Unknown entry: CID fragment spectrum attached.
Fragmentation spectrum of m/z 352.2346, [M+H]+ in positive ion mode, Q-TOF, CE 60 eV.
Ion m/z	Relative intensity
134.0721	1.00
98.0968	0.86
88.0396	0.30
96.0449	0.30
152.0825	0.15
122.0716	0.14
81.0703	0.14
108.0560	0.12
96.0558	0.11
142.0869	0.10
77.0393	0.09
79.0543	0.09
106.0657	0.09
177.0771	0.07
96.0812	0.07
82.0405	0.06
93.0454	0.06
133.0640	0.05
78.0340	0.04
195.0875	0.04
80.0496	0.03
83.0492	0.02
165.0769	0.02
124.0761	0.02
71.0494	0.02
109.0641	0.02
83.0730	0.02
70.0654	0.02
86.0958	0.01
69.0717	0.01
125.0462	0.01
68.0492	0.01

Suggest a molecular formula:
C17H29N5O3
Assigned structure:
CCCOC1CCCN(C(=O)NCc2nnc(C3CCCO3)[nH]2)CC1
